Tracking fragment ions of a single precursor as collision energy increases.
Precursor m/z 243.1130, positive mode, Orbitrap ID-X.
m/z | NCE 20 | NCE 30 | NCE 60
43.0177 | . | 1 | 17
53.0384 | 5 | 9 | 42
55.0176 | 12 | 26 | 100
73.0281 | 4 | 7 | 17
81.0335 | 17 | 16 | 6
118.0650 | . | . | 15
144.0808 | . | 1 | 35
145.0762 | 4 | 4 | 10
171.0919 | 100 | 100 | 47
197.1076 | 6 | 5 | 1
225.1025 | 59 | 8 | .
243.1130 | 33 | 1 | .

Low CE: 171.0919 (C11H11N2+) most intense. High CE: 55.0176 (C3H3O+) most intense.
Question: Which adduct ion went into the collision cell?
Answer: [M+H]+
Question: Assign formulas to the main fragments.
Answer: 225.1025 C14H13N2O+; 171.0919 C11H11N2+; 81.0335 C5H5O+; 73.0281 C3H5O2+; 55.0176 C3H3O+; 53.0384 C4H5+; 43.0177 C2H3O+
Question: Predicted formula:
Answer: C14H14N2O2
Question: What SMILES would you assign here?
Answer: O=C(O)C1CCC1n1cc(-c2ccccc2)cn1
